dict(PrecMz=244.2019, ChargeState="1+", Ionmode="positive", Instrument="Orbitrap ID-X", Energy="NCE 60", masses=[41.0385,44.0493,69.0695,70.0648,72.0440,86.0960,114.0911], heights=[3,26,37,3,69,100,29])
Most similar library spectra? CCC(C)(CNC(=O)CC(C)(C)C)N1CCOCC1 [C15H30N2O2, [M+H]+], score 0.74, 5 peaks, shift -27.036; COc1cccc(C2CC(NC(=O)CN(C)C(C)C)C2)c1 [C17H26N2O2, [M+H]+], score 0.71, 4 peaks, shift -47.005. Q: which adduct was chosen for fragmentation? [M+H]+. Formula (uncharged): C12H25N3O2. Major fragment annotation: 114.0911 C6H12NO+, 86.0960 C5H12N+, 72.0440 C3H6NO+, 69.0695 C5H9+, 44.0493 C2H6N+. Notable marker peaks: 86.0960 = leucine/isoleucine immonium. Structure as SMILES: CCC(C)C(N)C(=O)NCCN1CCOCC1.
